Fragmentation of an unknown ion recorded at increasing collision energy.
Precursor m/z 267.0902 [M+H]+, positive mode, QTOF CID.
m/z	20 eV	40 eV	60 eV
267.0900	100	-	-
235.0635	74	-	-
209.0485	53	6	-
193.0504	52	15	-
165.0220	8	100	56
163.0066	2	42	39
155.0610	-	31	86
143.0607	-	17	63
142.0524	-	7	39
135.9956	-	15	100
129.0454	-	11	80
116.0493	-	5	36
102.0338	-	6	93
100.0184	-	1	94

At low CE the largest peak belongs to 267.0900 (C13H16ClN2O2+); by high CE, 135.9956 (C7H3ClN+) is largest.
Q: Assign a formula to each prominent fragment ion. 235.0635 C12H12ClN2O+; 209.0485 C10H10ClN2O+; 165.0220 C8H6ClN2+; 163.0066 C8H4ClN2+; 155.0610 C10H7N2+; 143.0607 C9H7N2+; 142.0524 C9H6N2+; 135.9956 C7H3ClN+. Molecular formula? C13H15ClN2O2. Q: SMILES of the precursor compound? COCC1CN(c2ccc(C#N)c(Cl)c2)CCO1. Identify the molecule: 2-chloro-4-[2-(methoxymethyl)morpholin-4-yl]benzonitrile.
